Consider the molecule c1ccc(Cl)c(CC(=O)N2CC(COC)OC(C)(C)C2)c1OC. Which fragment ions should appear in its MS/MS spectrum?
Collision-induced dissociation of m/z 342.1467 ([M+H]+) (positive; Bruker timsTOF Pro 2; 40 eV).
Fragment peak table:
**Big peaks (30-100%)** 125.0161 [C7H6Cl+]	155.0263 [C8H8ClO+]
**Mid-size peaks (5-30%)** 84.0820 [C5H10N+]	127.0317 [C7H8Cl+]	128.1076 [C7H14NO+]	160.1342 [C8H18NO2+]
**Small peaks (0-5%)** 86.0976 [C5H12N+]	91.0554 [C7H7+]	110.0972 [C7H12N+]
Collision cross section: 177.1
